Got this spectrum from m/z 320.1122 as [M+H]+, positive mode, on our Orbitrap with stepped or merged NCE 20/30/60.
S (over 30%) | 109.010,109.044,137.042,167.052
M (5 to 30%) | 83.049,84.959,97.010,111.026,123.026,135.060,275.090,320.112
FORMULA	C17H18FNO2S
SMILES	O=C(NCc1ccc(F)cc1)C1(c2cccs2)CCOCC1
